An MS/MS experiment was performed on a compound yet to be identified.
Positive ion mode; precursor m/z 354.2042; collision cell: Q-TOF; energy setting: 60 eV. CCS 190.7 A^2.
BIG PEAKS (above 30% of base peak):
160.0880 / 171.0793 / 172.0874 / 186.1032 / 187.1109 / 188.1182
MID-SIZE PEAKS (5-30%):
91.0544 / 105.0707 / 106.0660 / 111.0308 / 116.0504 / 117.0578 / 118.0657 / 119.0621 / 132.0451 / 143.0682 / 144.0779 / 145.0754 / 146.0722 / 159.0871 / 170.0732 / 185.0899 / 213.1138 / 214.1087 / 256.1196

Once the [M+H]+ adduct is accounted for, M = 354.2042 - 1.0073 = 353.1969 Da.
Candidates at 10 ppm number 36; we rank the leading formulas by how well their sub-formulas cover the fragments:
C18H23N7O +1.5 ppm, 97%
C15H24FN7O2 -1.8 ppm, 90%
C16H28N5O2P -3.2 ppm, 90%
C18H28FN3OS +9.1 ppm, 90%
The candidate C18H23N7O wins on explained fragment intensity; error +1.5 ppm, RDBE 11.
Given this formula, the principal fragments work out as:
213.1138 C12H13N4+, loss of C6H11N3O
188.1182 C11H14N3+, loss of C7H10N4O
186.1032 C11H12N3+, loss of C7H12N4O
172.0874 C10H10N3+, loss of C8H14N4O
160.0880 C9H10N3+, loss of C9H14N4O
Assign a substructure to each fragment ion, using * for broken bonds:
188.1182 *c1cc(C2CC2)nc2c1c(C)nn2C
186.1032 *c1cc(C2CC2)nc2c1c(C)nn2C
The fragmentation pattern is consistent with Cc1nn(C)c2nc(C3CC3)cc(C(=O)Nc3ncnn3C(C)(C)C)c12, formula C18H23N7O.
